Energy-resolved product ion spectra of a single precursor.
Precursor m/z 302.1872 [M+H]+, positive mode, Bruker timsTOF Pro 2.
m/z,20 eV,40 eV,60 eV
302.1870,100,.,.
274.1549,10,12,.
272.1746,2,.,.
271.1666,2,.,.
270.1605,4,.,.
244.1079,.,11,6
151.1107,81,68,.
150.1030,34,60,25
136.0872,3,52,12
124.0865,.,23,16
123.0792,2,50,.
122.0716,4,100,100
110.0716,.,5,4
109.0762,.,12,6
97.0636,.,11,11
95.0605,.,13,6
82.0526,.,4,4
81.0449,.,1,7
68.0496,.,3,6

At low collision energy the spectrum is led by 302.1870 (C17H24N3O2+); at high energy, 122.0716 (C6H8N3+) takes over.
Q: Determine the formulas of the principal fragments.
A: 274.1549 C15H20N3O2+, 244.1079 C13H14N3O2+, 150.1030 C8H12N3+, 136.0872 C7H10N3+, 124.0865 C6H10N3+, 123.0792 C8H11O+, 122.0716 C6H8N3+, 97.0636 C6H9O+
Q: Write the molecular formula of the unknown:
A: C17H23N3O2
Q: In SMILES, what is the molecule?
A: CCc1ccc(OCc2nnc(C3CCC3)n2C)c(OC)c1
